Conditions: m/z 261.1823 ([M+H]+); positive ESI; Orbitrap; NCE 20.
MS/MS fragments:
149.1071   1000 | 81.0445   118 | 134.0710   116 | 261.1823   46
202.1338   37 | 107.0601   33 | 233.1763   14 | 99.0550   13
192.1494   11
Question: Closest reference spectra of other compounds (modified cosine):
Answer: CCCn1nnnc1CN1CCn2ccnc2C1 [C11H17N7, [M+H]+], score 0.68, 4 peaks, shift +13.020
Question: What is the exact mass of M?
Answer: 260.1749
Question: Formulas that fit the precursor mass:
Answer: C13H20N6 (+0.3 ppm), C15H23F3 (-0.6 ppm), C10H21FN6O (-4.1 ppm)
Question: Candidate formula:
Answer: C13H20N6
Question: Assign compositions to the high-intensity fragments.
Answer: 149.1071 C9H13N2+, 107.0601 C6H7N2+, 81.0445 C4H5N2+
Question: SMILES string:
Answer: CNCc1cn(Cc2ccn(C3CCCC3)n2)nn1
